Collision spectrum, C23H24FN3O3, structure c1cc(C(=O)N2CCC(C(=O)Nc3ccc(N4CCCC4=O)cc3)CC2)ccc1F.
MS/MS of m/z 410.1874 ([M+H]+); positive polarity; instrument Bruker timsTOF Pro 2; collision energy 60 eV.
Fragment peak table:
> 30 %: m/z 95.030; 123.024; 177.102
≤ 5 %: m/z 74.015; 75.024; 121.078
Collision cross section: 187.7
